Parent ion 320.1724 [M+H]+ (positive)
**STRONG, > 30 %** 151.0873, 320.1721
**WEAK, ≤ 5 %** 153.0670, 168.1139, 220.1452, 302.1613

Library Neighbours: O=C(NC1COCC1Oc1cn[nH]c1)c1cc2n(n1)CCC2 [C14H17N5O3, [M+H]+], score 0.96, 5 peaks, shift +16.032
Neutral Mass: 319.1644
Formula: C15H21N5O3
Fragments: 302.1613 C15H20N5O2+, 151.0873 C8H11N2O+
Smiles: O(c1cn[nH]c1)C1COCC1NC(=O)c1cc(C(C)C)n(C)n1
Instrument: Bruker timsTOF Pro 2
Collision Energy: 20 eV
Ccs: 175.3
